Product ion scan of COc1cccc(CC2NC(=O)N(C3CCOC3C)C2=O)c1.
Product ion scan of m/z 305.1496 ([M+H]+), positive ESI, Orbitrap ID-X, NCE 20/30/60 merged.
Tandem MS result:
```text
(55.0540 0.102)
(67.0540 0.134)
(82.0648 0.117)
(84.0806 0.285)
(85.0646 0.296)
(110.0599 0.315)
(118.0649 0.203)
(121.0646 0.327)
(150.0912 1.000)
(158.0599 0.181)
(176.0706 0.520)
(221.0921 0.324)
(259.1440 0.235)
(275.1393 0.159)
(287.1392 0.820)
(305.1487 0.466)
```
